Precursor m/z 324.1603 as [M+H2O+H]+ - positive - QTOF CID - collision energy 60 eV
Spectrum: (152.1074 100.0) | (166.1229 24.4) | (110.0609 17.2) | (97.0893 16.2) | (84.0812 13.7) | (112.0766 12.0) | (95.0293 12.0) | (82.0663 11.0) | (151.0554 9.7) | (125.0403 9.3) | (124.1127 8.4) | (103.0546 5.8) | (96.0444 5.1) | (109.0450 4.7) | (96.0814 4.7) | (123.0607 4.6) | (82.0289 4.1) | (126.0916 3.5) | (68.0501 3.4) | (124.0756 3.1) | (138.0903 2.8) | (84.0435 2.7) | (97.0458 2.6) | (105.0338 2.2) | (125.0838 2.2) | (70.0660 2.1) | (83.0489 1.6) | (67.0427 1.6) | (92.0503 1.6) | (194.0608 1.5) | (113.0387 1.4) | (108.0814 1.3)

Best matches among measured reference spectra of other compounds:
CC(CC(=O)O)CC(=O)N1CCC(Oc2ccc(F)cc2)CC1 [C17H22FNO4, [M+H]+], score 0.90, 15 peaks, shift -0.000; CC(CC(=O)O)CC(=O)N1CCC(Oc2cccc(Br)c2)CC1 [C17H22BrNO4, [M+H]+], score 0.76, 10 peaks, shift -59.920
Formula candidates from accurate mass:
C17H20FNO3 (-0.9 ppm), C14H21F2NO4 (-4.6 ppm), C12H23N3O4S (+5.0 ppm), C15H19F4NO (+7.1 ppm), C15H17F2N5 (-9.0 ppm); 27 CHNOPSFCl formulas within 10 ppm
Which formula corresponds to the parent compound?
C12H23N3O4S
Q: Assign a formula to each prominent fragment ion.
166.1229 C10H16NO+, 152.1074 C9H14NO+, 112.0766 C6H10NO+, 110.0609 C6H8NO+, 97.0893 C6H11N+, 96.0444 C5H6NO+, 84.0812 C5H10N+, 82.0663 C5H8N+
SMILES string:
CS(=O)(=O)N1CCC(CNC(=O)N2CCOCC2)CC1
